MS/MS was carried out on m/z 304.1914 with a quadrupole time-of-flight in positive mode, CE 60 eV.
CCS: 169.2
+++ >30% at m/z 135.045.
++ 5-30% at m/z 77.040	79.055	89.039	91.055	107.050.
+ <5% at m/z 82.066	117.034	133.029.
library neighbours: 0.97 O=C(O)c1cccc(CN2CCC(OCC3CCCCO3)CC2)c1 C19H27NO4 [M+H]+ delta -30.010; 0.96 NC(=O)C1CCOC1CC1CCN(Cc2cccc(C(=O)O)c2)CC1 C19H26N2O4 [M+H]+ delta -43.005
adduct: [M+H]+
candidate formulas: C18H25NO3 (+2.2 ppm), C16H27F2NS (+3.0 ppm), C12H26N5O2P (+5.6 ppm), C15H29NO3S (-8.9 ppm); 12 CHNOPSFCl formulas within 10 ppm
formula: C18H25NO3
name: 3-{[4-(oxan-2-yl)piperidin-1-yl]methyl}benzoic acid
smiles: O=C(O)c1cccc(CN2CCC(C3CCCCO3)CC2)c1
